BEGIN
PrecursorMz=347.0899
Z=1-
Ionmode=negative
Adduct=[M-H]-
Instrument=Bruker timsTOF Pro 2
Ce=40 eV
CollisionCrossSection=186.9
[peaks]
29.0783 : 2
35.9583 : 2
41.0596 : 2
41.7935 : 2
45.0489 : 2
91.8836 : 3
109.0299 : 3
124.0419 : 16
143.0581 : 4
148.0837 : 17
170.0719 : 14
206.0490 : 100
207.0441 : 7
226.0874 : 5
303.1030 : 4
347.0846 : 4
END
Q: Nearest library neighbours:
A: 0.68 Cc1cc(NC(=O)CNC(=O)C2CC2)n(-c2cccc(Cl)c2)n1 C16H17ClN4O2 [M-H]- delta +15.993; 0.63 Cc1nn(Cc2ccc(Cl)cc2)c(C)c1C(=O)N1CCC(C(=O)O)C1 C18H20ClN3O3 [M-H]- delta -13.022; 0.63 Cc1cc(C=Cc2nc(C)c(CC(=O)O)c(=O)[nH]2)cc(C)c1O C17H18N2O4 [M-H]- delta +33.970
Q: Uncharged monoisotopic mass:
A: 348.0989
Q: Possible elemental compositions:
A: C22H14F2O2 (+2.8 ppm), C14H13FN6O4 (-3.0 ppm), C16H17ClN4O3 (-5.0 ppm), C17H14F6O (+6.6 ppm), C9H21FN4O5S2 (+9.9 ppm); 107 CHNOPSFCl formulas within 10 ppm
Q: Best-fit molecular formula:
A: C16H17ClN4O3
Q: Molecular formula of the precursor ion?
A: C16H16ClN4O3-
Q: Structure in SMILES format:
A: Cc1cc(C)n(-c2ccc(Cl)c(C(=O)N3CCC(C(=O)O)C3)n2)n1
